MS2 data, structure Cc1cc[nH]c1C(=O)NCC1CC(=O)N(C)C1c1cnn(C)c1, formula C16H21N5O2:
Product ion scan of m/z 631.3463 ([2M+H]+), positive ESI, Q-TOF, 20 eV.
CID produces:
180.1136 5 C9H14N3O+
192.1157 9
234.1252 7 C12H16N3O2+
316.1773 100 C16H22N5O2+
Ion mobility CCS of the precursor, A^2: 255.4
